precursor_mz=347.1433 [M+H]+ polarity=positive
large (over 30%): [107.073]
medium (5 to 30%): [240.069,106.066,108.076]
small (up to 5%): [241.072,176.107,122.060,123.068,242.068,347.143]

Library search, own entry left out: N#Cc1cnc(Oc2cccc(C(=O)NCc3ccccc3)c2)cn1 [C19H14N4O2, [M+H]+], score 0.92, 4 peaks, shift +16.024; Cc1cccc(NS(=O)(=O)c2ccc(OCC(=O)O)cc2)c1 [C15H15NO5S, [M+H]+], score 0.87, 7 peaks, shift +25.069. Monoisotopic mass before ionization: 346.1351. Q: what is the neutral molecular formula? C18H22N2O3S. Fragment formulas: 240.069 C11H14NO3S+; 107.073 C7H9N+; 106.066 C7H8N+. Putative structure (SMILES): N(C(=O)C(C)(C)C)c1ccc(S(=O)(=O)N(C)c2ccccc2)cc1. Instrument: Bruker timsTOF Pro 2. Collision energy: 20 eV. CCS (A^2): 183.9.
